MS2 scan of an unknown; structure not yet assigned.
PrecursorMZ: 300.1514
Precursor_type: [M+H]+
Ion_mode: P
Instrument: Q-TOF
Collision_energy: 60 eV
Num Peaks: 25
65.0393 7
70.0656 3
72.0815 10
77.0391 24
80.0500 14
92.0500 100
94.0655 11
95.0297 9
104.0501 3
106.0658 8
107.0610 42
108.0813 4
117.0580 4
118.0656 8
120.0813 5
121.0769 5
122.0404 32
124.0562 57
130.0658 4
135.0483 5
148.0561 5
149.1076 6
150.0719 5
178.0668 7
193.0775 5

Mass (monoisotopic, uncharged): 299.1434
Identify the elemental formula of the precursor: C17H19FN3O+
What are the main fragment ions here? 124.0562 C7H7FN+; 122.0404 C7H5FN+; 95.0297 C6H4F+; 94.0655 C6H8N+; 92.0500 C6H6N+; 80.0500 C5H6N+; 77.0391 C6H5+; 72.0815 C4H10N+
Write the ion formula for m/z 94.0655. C6H8N+
The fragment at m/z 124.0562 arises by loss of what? C10H12N2O
What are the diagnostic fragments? 77.0391 = phenyl
Identify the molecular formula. C17H18FN3O
RDB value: 10
Does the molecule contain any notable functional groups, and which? lactam; tertiary amine; benzene ring; pyridine; aryl fluoride
Structure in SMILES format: CN(Cc1ccccn1)C1CCN(c2ccccc2F)C1=O
What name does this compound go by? 1-(2-fluorophenyl)-3-{methyl[(pyridin-2-yl)methyl]amino}pyrrolidin-2-one
